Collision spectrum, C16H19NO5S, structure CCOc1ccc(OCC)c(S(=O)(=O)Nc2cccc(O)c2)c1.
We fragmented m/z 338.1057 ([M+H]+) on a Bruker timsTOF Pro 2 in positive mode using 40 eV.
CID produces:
m/z	intensidade
108.0449	33
109.0291	22
109.0527	100
110.0371	43
137.0602	52
138.0668	28
156.9961	56
166.0997	21
